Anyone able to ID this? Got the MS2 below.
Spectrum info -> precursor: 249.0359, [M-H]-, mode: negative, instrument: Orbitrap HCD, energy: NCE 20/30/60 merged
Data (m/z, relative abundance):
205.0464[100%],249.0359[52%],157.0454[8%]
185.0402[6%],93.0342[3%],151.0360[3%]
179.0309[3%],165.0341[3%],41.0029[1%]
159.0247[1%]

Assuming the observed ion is [M-H]-, M is 249.0359 + 1.0073 = 250.0432 Da.
Q: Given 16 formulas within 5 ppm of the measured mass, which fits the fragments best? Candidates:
C7H9F2N4O2P +0.2 ppm, 22%
C8H9ClF2N4O -0.5 ppm, 20%
C7H10N2O8 -2.2 ppm, 82%
C6H5F3N6O2 +2.3 ppm, 22%
C13H8F2O3 -3.9 ppm, 100%
Note: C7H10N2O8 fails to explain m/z 157.0454, but C13H8F2O3 accounts for it as C11H6F-.
In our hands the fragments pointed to C13H8F2O3: -3.9 ppm, RDBE 9.
Diagnostic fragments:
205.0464 C12H7F2O-, loss of carbon dioxide (CO2)
185.0402 C12H6FO-, loss of CHFO2
157.0454 C11H6F-, loss of C2HFO3
93.0342 C6H5O-, loss of C7H2F2O2
Proposed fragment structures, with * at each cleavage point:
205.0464 *c1cc(-c2ccc(F)cc2F)ccc1O
93.0342 *c1ccc(O)c(*)c1
It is diflunisal, C13H8F2O3; SMILES string O=C(O)c1cc(-c2ccc(F)cc2F)ccc1O.
Likely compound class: Benzenoids > Benzene and substituted derivatives > Biphenyls and derivatives
